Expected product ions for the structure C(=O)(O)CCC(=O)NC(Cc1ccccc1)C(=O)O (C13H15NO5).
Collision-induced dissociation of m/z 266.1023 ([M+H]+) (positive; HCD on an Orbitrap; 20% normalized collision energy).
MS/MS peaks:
large [above 30% of base peak]: m/z 120.0808 [C8H10N+],166.0864 [C9H12NO2+],202.0865 [C12H12NO2+]
medium [5-30%]: m/z 101.0233 [C4H5O3+],220.0972 [C12H14NO3+],230.0816 [C13H12NO3+],248.0919 [C13H14NO4+]
small [below 5%]: m/z 131.0492 [C9H7O+],149.0599 [C9H9O2+]
